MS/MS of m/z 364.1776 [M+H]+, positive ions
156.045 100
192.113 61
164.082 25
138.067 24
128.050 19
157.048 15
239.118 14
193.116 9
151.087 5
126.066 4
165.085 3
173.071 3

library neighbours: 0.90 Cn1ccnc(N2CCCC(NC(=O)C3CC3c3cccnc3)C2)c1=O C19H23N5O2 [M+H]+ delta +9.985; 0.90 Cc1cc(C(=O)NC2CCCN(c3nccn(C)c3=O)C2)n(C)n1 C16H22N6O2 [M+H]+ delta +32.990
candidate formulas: C17H30FNO2S2 (+0.3 ppm), C20H21N5O2 (+2.2 ppm), C9H27ClFN9OS (-7.9 ppm), C25H21N3 (-8.9 ppm); 56 CHNOPSFCl formulas within 10 ppm
formula: C20H21N5O2
fragments: 239.118 C15H15N2O+, 192.113 C10H14N3O+, 164.082 C8H10N3O+, 156.045 C10H6NO+, 151.087 C8H11N2O+, 138.067 C6H8N3O+, 128.050 C9H6N+, 126.066 C5H8N3O+
name: N-[1-(4-methyl-3-oxo-3,4-dihydropyrazin-2-yl)piperidin-3-yl]isoquinoline-5-carboxamide
smiles: Cn1ccnc(N2CCCC(NC(=O)c3cccc4cnccc34)C2)c1=O
instrument: Bruker timsTOF Pro 2
collision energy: 40 eV
ccs: 191.6
